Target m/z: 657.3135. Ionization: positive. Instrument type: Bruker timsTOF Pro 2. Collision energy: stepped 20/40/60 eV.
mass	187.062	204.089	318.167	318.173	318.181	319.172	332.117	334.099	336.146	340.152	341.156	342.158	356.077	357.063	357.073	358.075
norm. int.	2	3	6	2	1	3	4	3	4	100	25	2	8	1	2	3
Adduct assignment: [2M+Na]+
MolecularFormula: C18H23NO4
